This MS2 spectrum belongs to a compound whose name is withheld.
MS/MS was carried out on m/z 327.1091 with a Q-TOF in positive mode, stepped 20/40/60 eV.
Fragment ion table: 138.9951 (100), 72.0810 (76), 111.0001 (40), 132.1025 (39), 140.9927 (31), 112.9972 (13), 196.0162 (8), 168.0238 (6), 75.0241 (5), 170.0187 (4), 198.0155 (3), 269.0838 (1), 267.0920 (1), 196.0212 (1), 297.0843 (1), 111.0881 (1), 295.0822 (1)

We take [M+H]+, so the intact neutral weighs 327.1091 - 1.0073 = 326.1018 Da.
For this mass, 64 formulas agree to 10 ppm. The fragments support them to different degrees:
C14H16F2N4OS +1.6 ppm, 98%
C13H15FN4O5 -2.5 ppm, 97%
C12H21F2N2O2PS -3.4 ppm, 98%
C15H19ClN2O4 -4.6 ppm, 95%
Fragment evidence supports C15H19ClN2O4 and C14H16F2N4OS equally; accepted formula C15H19ClN2O4 at -4.6 ppm with RDBE 7.
Sub-formulas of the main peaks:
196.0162 C9H7ClNO2+, loss of C6H13NO2
138.9951 C7H4ClO+, loss of C8H16N2O3
132.1025 C6H14NO2+, loss of C9H6ClNO2
111.0001 C6H4Cl+, loss of C9H16N2O4
75.0241 C6H3+, loss of C9H17ClN2O4
72.0810 C4H10N+, loss of C11H10ClNO4
Likely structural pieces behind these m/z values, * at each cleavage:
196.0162 *C(=O)CNC(=O)c1cccc(Cl)c1
138.9951 *C(=O)c1cccc(Cl)c1
132.1025 *NC(C)(CC)C(=O)OC
111.0001 *c1cccc(Cl)c1
Candidate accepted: CCC(C)(NC(=O)CNC(=O)c1cccc(Cl)c1)C(=O)OC, C15H19ClN2O4.
